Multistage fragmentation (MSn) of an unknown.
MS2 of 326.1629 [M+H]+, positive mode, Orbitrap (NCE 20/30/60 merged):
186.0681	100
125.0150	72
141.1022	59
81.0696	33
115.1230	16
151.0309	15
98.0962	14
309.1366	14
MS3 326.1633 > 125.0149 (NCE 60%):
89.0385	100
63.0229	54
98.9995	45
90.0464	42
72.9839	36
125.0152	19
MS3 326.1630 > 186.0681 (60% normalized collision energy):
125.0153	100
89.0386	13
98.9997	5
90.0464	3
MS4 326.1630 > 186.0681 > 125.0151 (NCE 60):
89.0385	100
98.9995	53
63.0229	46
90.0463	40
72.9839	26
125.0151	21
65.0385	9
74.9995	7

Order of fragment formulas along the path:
C16H25ClN3O2+ -(C9H19N3O2)-> C7H6Cl+
C16H25ClN3O2+ -(C7H12N2O)-> C9H13ClNO+ -(C2H7NO)-> C7H6Cl+
What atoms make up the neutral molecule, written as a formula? C16H24ClN3O2. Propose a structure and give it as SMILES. NC1CCCC1CNC(=O)NCC(CO)c1ccc(Cl)cc1.
